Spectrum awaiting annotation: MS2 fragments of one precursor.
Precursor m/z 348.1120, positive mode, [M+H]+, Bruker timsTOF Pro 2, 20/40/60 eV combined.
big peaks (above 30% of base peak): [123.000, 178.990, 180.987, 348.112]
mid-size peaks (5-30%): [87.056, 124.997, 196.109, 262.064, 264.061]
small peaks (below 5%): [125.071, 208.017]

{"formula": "C17H18ClN3O3", "smiles": "O=C(c1cc2cc(Cl)ccc2o1)N1CCC(N2CCNC2=O)CC1"}
